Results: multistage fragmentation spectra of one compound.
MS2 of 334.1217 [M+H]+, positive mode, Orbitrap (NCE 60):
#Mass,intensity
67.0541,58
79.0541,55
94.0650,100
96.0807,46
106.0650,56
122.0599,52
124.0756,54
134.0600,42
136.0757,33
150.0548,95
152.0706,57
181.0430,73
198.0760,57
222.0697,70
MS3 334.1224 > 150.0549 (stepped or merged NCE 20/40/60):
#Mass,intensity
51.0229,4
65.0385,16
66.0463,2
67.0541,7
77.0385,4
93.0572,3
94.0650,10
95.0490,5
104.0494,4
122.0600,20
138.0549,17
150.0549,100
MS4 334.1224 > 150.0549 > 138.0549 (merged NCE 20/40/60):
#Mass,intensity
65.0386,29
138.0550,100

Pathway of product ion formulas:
C16H20N3O3S+ -(C8H12N2OS)-> C8H8NO2+ -(C)-> C7H8NO2+
Which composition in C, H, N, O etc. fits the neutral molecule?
C16H19N3O3S
Best-matching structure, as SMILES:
O=C(Nc1nc2c(s1)CCCC2)c1coc(C2CCOCC2)n1
